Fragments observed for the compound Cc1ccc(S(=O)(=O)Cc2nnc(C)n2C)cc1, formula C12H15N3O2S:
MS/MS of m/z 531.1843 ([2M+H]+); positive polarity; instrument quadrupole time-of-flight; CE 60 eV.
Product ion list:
110.0716 106
111.0789 999
126.0660 199
139.0217 39
CCS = 221.6
